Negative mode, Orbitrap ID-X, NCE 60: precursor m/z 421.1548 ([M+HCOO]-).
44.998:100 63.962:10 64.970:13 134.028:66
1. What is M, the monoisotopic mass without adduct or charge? 376.1569
2. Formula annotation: C18H24N4O3S
3. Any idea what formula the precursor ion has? C19H25N4O5S-
4. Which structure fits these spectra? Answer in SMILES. Cn1cc(CCCNC(=O)c2cccc(S(=O)(=O)N3CCCC3)c2)cn1
